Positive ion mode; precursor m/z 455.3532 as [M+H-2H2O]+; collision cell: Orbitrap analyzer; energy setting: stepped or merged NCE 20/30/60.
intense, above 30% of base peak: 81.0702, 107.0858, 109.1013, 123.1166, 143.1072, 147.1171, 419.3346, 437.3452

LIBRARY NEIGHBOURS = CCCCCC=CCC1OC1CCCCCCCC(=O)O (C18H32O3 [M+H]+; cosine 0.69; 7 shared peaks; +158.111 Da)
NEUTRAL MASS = 490.3658
FORMULA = C30H50O5
FRAGMENTS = 143.1072 C8H15O2+, 123.1166 C9H15+, 109.1013 C8H13+
NP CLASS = Terpenoids > Triterpenoids
SMILES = CC(C)(O)C1CCC(C)(C2C(O)CC3(C)C4CC(O)C5C(C)(C)C(O)CCC56CC46CCC23C)O1
NAME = Cycloastragenol
REPORTED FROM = Astragalus dissectus, Astragalus mongholicus, Astragalus membranaceus, Astragalus pterocephalus and others
